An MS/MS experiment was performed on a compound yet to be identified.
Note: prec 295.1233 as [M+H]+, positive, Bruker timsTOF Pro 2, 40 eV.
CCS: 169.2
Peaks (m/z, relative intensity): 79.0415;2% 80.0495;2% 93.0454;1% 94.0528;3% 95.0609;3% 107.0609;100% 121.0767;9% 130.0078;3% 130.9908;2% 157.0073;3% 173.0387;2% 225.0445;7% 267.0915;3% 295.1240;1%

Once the [M+H]+ adduct is accounted for, M = 295.1233 - 1.0073 = 294.1160 Da.
Of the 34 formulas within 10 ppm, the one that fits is C13H18N4O2S (+3.3 ppm, RDBE 7).
Peak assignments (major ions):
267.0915 C11H15N4O2S+, loss of ethylene (C2H4)
225.0445 C8H9N4O2S+, loss of C5H10
121.0767 C7H9N2+, loss of C6H10N2O2S
107.0609 C6H7N2+, loss of C7H12N2O2S
95.0609 C5H7N2+, loss of C8H12N2O2S
Identified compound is N-ethyl-1-(propan-2-yl)-N-(pyridin-4-yl)-1H-imidazole-4-sulfonamide; C13H18N4O2S; CCN(c1ccncc1)S(=O)(=O)c1cn(C(C)C)cn1
